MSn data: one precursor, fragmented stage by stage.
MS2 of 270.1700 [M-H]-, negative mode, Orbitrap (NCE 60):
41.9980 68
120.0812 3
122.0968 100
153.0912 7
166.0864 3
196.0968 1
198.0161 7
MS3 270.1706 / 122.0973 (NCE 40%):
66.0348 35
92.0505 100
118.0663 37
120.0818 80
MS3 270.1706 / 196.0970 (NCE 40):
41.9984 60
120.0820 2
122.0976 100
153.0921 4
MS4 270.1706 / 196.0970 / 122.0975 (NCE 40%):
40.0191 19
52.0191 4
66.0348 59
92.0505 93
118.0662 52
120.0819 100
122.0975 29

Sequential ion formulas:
C14H24NO4-, minus C6H12O4 gives C8H12N-
C14H24NO4-, minus C4H10O gives C10H14NO3-, minus C2H2O3 gives C8H12N-
1. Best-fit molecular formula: C14H25NO4
2. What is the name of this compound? Boc-dl-cha-oh
3. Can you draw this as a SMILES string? CC(C)(C)OC(=O)NC(CC1CCCCC1)C(=O)O
